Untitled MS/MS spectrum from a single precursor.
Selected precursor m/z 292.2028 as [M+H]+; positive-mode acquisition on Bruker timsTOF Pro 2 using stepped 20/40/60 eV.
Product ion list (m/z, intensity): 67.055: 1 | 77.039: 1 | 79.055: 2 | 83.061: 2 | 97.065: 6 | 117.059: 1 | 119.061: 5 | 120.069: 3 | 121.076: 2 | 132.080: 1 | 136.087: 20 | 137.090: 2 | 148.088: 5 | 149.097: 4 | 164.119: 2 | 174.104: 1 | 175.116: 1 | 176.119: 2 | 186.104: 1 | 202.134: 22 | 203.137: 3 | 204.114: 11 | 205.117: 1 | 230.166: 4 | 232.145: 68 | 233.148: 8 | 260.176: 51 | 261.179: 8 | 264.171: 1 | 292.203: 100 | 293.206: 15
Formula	C16H25N3O2
Smiles	COC1(CNc2cc(C)nc(C3CCC3)n2)CCOCC1
Name	2-cyclobutyl-N-[(4-methoxyoxan-4-yl)methyl]-6-methylpyrimidin-4-amine
